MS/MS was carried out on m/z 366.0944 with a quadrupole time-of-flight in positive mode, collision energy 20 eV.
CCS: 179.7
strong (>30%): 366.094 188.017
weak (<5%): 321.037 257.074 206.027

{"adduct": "[M+H]+", "candidate_formulas": "C16H19N3O3S2 (+0.9 ppm), C9H22ClFN5O3PS (+4.8 ppm), C12H25ClFNO4S2 (-7.2 ppm), C11H14ClF6N5 (+8.0 ppm); 120 CHNOPSFCl formulas within 10 ppm", "formula": "C16H19N3O3S2", "rdbe": "9", "smiles": "CCNS(=O)(=O)C1CCN(C(=O)c2ncsc2-c2ccccc2)C1", "name": "N-ethyl-1-(5-phenyl-1,3-thiazole-4-carbonyl)pyrrolidine-3-sulfonamide"}
